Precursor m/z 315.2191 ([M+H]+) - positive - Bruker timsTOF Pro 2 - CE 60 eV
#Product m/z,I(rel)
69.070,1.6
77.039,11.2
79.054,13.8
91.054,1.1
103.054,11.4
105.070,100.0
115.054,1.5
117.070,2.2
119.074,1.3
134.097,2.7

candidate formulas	C8H27FN10S (-2.1 ppm), C10H28ClFN8 (+2.8 ppm), C18H26N4O (+3.7 ppm), C13H26F4N4 (+7.8 ppm), C11H23FN10 (+8.6 ppm); 13 CHNOPSFCl formulas within 10 ppm
formula	C18H26N4O
fragments	105.070 C8H9+; 103.054 C8H7+; 79.054 C6H7+; 77.039 C6H5+
diagnostic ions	77.039 = phenyl
rdbe	8
groups	tertiary amine; benzene ring
smiles	CN(C)c1noc(CN(CCc2ccccc2)C2CCCC2)n1
